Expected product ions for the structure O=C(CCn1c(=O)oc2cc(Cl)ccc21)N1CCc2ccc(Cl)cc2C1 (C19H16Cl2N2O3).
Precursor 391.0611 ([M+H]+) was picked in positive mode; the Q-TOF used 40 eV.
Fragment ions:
strong (>30%): 182.001 [C8H5ClNO2+]
medium (5-30%): 111.000 [C6H4Cl+] 138.011 [C7H5ClN+] 168.058 [C9H11ClN+] 222.069 [C12H13ClNO+] 224.012 [C10H7ClNO3+]
weak (<5%): 170.001 [C7H5ClNO2+]
CCS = 194.6
